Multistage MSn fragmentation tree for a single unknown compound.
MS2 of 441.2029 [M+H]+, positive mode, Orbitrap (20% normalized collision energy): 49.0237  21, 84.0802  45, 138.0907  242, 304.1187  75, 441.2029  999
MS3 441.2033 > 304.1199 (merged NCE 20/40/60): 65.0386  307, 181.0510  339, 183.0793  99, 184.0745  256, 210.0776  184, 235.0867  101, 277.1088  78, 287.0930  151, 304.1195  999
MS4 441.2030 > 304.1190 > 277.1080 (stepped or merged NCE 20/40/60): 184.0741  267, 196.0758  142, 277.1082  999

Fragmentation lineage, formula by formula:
C25H25N6O2+ -(C8H11NO)-> C17H14N5O+ -(CHN)-> C16H13N4O+
Formula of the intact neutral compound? C25H24N6O2. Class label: Benzene and substituted derivatives / Diphenylethers. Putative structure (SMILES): C=CC(=O)N1CCCC(n2nc(-c3ccc(Oc4ccccc4)cc3)c3c(N)ncnc32)C1. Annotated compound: Ibrutinib.
